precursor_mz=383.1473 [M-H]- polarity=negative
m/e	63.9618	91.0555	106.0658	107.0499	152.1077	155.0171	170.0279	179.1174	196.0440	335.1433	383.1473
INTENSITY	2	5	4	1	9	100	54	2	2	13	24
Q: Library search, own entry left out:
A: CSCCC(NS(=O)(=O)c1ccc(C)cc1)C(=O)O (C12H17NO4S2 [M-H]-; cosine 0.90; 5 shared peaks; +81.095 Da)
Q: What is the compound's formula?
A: C18H28N2O3S2
Q: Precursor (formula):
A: C18H27N2O3S2-
Q: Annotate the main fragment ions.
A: 335.1433 C17H23N2O3S-; 170.0279 C7H8NO2S-; 155.0171 C7H7O2S-; 152.1077 C9H14NO-; 106.0658 C7H8N-; 91.0555 C7H7-
Q: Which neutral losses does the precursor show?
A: CH4S (methanethiol) to 335.1433
Q: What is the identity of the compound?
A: N-cyclohexyl-2-(4-methylbenzenesulfonamido)-4-(methylsulfanyl)butanamide
Q: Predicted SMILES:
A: CSCCC(NS(=O)(=O)c1ccc(C)cc1)C(=O)NC1CCCCC1
Q: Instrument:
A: Bruker timsTOF Pro 2
Q: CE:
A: 40 eV
Q: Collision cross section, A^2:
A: 195.3
